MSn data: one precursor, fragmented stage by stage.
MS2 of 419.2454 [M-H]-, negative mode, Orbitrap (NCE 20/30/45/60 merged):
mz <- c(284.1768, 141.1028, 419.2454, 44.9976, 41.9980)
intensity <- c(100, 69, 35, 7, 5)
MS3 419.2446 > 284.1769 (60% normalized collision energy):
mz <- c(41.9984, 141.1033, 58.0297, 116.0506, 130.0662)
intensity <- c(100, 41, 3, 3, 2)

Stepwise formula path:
C25H31N4O2- -(C8H9NO)-> C17H22N3O-
{"formula": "C25H32N4O2", "smiles": "Cc1[nH]c(C(=O)N2CCC(CC(=O)NCCc3c[nH]c4ccccc34)CC2)c(C)c1C"}
